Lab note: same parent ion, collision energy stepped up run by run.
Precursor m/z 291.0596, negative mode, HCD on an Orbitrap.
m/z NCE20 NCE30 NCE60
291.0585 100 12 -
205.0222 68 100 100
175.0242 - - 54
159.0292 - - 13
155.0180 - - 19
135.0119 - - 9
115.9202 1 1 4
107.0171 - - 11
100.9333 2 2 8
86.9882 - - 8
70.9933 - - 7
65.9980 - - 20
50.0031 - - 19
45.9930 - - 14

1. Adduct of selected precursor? [M-H]-
2. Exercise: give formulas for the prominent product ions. 159.0292 C7H4F3N-, 65.9980 C3NO-, 50.0031 C3N-, 45.9930 NO2-
3. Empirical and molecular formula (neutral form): C11H11F3N2O4
4. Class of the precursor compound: Benzenoids > Benzene and substituted derivatives > Trifluoromethylbenzenes
5. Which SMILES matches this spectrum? CC(C)(O)C(=O)Nc1ccc([N+](=O)[O-])c(C(F)(F)F)c1
6. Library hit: Hydroxyflutamide
